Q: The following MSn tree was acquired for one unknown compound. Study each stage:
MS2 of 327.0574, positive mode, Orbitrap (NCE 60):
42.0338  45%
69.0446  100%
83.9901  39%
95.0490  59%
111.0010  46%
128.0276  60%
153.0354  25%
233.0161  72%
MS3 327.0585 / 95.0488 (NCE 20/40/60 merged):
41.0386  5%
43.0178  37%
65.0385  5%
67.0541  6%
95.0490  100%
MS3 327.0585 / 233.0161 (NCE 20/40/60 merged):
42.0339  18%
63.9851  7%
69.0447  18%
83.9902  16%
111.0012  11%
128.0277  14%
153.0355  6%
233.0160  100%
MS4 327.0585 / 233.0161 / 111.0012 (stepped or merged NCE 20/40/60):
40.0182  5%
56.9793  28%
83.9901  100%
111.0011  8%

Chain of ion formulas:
C12H15N4O3S2+, minus C6H8N4O2S2 gives C6H7O+
C12H15N4O3S2+, minus C6H6O gives C6H9N4O2S2+
{"adduct": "[M+H]+", "formula": "C12H14N4O3S2", "name": "2,6-DIMETHYL-N-[(5-METHYLFURAN-2-YL)METHYL]IMIDAZO[2,1-B][1,3,4]THIADIAZOLE-5-SULFONAMIDE", "smiles": "Cc1ccc(CNS(=O)(=O)c2c(C)nc3sc(C)nn23)o1"}
